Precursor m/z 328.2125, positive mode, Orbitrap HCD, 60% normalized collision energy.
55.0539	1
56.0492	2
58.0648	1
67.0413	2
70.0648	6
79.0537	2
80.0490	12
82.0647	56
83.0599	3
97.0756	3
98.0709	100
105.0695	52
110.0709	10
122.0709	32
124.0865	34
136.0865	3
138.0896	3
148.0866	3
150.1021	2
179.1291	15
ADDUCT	[M+H]+
FORMULA	C18H25N5O
RDBE	9
GROUPS	amide, tertiary amine, benzene ring, piperazine, imidazole
SMILES	Cc1ccc(CNC(=O)CN2CCN(c3nccn3C)CC2)cc1
